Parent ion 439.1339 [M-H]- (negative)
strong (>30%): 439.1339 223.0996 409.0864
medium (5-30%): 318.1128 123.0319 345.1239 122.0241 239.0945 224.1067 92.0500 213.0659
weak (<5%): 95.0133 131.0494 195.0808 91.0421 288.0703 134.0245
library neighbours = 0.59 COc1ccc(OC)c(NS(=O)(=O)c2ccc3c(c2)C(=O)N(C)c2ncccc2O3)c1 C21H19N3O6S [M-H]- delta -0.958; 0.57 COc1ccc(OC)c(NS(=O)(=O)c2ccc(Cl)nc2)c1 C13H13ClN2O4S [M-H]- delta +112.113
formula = C23H24N2O5S
smiles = COc1ccc(OC)c(NS(=O)(=O)c2ccc(NC(=O)CCc3ccccc3)cc2)c1
instrument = Orbitrap ID-X
collision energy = merged NCE 20/45/60
